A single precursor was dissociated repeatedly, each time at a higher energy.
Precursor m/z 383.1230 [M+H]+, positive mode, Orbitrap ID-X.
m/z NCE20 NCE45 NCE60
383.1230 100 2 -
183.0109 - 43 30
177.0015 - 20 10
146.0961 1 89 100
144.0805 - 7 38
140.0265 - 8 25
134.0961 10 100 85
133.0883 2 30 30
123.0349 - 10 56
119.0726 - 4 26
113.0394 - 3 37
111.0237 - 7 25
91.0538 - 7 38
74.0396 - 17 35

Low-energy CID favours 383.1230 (C18H21F2N2O3S+), whereas high-energy CID favours 146.0961 (C10H12N+).
- Proposed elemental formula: C18H20F2N2O3S
- Putative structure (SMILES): CN1CCN(S(=O)(=O)c2ccccc2OC(F)F)C(c2ccccc2)C1
